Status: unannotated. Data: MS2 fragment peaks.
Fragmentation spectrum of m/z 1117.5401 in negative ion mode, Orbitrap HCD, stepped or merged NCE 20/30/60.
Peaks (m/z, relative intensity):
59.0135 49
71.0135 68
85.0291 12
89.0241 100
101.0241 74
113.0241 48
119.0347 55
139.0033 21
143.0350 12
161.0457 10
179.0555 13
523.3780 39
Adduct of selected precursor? [M-H]-
What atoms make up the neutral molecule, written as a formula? C54H86O24
Pathway/superclass/class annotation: Terpenoids > Triterpenoids
What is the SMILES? CC1(C)CCC2(C(=O)OC3OC(CO)C(O)C(O)C3O)CCC3(C)C(=CCC4C5(C)CCC(OC6OC(C(=O)O)C(OC7OC(CO)C(O)C(O)C7O)C(O)C6OC6OC(CO)C(O)C(O)C6O)C(C)(C)C5CCC43C)C2C1
Producer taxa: Polyscias fruticosa
